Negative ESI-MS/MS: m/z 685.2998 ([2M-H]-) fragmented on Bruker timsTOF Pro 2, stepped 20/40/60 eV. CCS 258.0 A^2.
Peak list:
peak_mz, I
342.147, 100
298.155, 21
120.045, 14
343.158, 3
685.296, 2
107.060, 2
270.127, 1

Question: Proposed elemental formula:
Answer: C18H21N3O4
Question: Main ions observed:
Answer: 342.147 C18H20N3O4-, 298.155 C17H20N3O2-, 120.045 C7H6NO-
Question: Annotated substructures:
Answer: carboxylic acid, amide, benzene ring, pyrazole
Question: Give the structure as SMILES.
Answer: CCn1nccc1C1OCCC1CNC(=O)c1cccc(C(=O)O)c1
